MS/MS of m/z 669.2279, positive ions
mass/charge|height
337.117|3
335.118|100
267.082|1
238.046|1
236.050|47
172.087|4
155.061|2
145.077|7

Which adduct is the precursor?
[2M+H]+
MONOISOTOPIC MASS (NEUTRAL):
334.1100
Elemental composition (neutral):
C15H18N4O3S
Best-matching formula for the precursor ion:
C30H37N8O6S2+
Peak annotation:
145.077 C9H9N2+
What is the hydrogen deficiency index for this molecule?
9
What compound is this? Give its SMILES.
O=C1CCCCN1Cc1cccc(NS(=O)(=O)c2cn[nH]c2)c1
Name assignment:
N-{3-[(2-oxopiperidin-1-yl)methyl]phenyl}-1H-pyrazole-4-sulfonamide
Which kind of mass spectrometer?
Bruker timsTOF Pro 2
CE:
stepped 20/40/60 eV
Collision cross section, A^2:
239.7
